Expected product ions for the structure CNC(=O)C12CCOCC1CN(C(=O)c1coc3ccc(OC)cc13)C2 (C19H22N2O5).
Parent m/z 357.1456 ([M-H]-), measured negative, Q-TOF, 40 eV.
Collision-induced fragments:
[
- 132.021   100 = C8H4O2-
- 147.047   12
- 282.113   9 = C17H16NO3-
- 285.102   7
- 255.097   7
- 209.085   6 = C14H11NO-
- 270.109   6
- 255.092   6
- 191.037   6
- 267.089   5
- 285.097   5
- 342.120   3 = C18H18N2O5-
]
Collision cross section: 185.3
